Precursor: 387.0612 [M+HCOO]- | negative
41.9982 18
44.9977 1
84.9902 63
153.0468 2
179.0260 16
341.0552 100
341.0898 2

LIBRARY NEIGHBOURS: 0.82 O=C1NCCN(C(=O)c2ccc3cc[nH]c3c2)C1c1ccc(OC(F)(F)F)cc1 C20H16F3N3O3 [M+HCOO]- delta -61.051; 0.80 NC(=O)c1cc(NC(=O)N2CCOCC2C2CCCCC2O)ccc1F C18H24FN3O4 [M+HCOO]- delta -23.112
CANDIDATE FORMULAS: C15H10F4N2O3 (+0.7 ppm), C11H9F3N8S (+2.0 ppm), C9H16Cl2F4N4O (-2.1 ppm), C14H15ClN2O6 (+3.3 ppm), C13H15N2O7P (+3.8 ppm); 59 CHNOPSFCl formulas within 5 ppm
FORMULA: C15H10F4N2O3
FRAGMENTS: 341.0552 C15H9F4N2O3-; 179.0260 C8H4FN2O2-; 84.9902 CF3O-; 41.9982 CNO-
NEUTRAL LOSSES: CH2O2 (formic acid from the adduct) to 341.0552
DIAGNOSTIC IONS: 41.9982 = cyanate
RDBE: 10
SMILES: NC(=O)c1cc(NC(=O)c2ccccc2OC(F)(F)F)ccc1F
NAME: 2-fluoro-5-[2-(trifluoromethoxy)benzamido]benzamide
INSTRUMENT: Orbitrap ID-X, MSn scans merged into one pseudo-MS2
COLLISION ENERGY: stepped or merged NCE 15/20/40/60
